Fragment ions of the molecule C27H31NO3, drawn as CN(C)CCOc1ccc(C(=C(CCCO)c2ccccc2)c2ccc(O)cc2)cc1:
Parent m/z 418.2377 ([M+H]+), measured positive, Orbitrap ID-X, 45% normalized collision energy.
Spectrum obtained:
strong (>30%): 72.081
medium (5-30%): 44.049
weak (<5%): 70.065
